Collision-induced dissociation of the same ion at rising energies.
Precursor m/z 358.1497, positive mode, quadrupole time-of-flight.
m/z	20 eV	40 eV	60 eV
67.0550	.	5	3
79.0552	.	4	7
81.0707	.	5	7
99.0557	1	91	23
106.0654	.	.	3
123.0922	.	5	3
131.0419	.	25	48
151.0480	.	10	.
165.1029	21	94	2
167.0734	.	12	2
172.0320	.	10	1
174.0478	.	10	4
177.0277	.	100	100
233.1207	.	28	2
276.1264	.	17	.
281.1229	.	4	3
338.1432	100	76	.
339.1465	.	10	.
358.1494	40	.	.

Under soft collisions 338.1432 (C15H18F2N5O2+) leads; under hard collisions 177.0277 (C6H4F3N2O+) leads.
adduct: [M+H]+
fragments: 338.1432 C15H18F2N5O2+; 177.0277 C6H4F3N2O+; 151.0480 C5H6F3N2+; 131.0419 C5H5F2N2+; 99.0557 C4H7N2O+
formula: C15H18F3N5O2
smiles: c1c(C(F)(F)F)nn(C)c1C(=O)NC1CCC(Cc2nnc(C)o2)C1
